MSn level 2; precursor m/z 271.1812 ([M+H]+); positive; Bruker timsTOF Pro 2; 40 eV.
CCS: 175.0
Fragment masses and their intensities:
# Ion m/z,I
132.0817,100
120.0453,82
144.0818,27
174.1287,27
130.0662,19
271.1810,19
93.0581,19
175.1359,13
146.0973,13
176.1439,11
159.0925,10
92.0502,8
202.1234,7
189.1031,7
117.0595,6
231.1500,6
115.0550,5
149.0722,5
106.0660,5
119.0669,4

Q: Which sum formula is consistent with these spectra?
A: C17H22N2O
Q: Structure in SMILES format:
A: CC#CCNC(=O)C(c1cccnc1)C1CCCCC1
